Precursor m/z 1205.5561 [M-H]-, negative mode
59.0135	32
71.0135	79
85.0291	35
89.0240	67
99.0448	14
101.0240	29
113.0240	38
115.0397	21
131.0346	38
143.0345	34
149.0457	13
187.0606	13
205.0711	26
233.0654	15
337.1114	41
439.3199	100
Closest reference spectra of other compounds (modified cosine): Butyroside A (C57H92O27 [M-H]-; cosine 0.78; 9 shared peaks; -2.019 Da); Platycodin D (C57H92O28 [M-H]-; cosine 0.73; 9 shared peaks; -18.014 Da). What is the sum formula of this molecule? C57H90O27. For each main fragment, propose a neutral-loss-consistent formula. 337.1114 C13H21O10-, 89.0240 C3H5O3-, 71.0135 C3H3O2-. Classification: Prenol lipids / Terpene glycosides. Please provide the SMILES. CC1OC(OC2C(OC(=O)C34CCC(C)(C)CC3C3=CCC5C6(C)CC(O)C(OC7OC(CO)C(O)C(O)C7OC7OCC(O)C(O)C7O)C(C)(C(=O)O)C6CCC5(C)C3(C)CC4)OCC(O)C2O)C(O)C(O)C1OC1OCC(O)C(O)C1O. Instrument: Orbitrap ID-X. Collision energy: stepped or merged NCE 20/45/60.
